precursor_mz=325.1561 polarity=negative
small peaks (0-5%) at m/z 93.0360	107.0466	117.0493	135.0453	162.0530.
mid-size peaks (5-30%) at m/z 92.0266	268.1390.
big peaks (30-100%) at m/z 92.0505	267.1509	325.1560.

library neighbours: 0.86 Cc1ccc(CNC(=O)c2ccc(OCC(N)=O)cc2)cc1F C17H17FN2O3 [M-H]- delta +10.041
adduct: [M-H]-
formula: C19H22N2O3
fragments: 267.1509 C17H19N2O-, 93.0360 C6H5O-, 92.0505 C6H6N-, 92.0266 C6H4O-
smiles: CC(CCc1ccccc1)NC(=O)c1ccc(OCC(N)=O)cc1
instrument: Bruker timsTOF Pro 2
collision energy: 20/40/60 eV combined
ccs: 191.1
